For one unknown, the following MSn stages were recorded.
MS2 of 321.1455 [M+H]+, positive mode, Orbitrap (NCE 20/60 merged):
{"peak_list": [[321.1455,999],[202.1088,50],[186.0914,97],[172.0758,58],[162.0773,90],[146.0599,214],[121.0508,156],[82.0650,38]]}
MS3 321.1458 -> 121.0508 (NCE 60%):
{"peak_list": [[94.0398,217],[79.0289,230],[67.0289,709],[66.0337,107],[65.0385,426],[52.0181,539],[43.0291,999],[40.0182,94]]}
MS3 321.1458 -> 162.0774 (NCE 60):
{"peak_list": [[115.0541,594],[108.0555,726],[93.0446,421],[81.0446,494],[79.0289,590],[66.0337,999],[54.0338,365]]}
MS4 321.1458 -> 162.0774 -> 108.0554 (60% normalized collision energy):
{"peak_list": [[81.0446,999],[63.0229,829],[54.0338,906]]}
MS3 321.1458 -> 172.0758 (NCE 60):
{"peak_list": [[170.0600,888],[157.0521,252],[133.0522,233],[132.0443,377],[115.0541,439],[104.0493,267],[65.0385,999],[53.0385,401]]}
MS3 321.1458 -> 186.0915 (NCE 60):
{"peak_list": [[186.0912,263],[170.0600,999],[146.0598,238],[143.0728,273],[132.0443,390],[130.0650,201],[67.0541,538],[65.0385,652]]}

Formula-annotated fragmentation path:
C17H17N6O+ -(C12H12N2O)-> C5H5N4+
C17H17N6O+ -(C10H9NO)-> C7H8N5+ -(C2H2N2)-> C5H6N3+
C17H17N6O+ -(C6H7N5)-> C11H10NO+
C17H17N6O+ -(C5H5N5)-> C12H12NO+
1. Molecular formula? C17H16N6O
2. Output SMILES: c1ccc2oc(C3CCCN(c4ccc5nncn5n4)C3)nc2c1
